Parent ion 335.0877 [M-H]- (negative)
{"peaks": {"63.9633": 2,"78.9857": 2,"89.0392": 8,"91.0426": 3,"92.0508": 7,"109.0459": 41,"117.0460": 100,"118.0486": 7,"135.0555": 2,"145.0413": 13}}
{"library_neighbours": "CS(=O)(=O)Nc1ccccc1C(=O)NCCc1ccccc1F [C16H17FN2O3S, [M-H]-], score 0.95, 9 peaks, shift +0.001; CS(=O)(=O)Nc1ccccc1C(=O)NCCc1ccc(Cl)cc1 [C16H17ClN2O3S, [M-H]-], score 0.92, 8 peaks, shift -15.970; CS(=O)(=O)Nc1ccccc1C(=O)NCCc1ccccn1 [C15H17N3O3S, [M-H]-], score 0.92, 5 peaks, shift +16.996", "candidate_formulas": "C11H20F3O6P (0.0 ppm), C12H20ClF3O5 (-0.5 ppm), C16H17FN2O3S (+1.7 ppm), C19H16N2O2S (+5.1 ppm), C12H13FN8OS (+9.7 ppm); 94 CHNOPSFCl formulas within 10 ppm", "formula": "C16H17FN2O3S", "fragments": "145.0413 C8H5N2O-; 117.0460 C7H5N2-; 109.0459 C7H6F-; 92.0508 C6H6N-; 89.0392 C7H5-", "smiles": "CS(=O)(=O)Nc1ccccc1C(=O)NCCc1cccc(F)c1", "instrument": "Bruker timsTOF Pro 2", "collision_energy": "60 eV", "ccs": "176.1"}
